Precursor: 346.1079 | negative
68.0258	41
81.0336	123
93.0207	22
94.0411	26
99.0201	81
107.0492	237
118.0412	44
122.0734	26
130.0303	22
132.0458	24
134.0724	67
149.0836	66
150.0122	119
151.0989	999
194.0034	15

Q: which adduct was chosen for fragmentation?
[M-H]-
Formula:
C16H18ClN5O2
What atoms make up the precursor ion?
C16H17ClN5O2-
Annotate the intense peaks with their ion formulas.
151.0989 C7H11N4-; 107.0492 C7H7O-; 81.0336 C5H5O-
How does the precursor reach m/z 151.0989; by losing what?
C9H6ClNO2
Structure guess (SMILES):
O=C(NCC(=O)N1CCCCC1c1nc[nH]n1)c1cccc(Cl)c1
Instrument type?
Bruker timsTOF Pro 2
CE:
60 eV
Collision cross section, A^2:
180.1
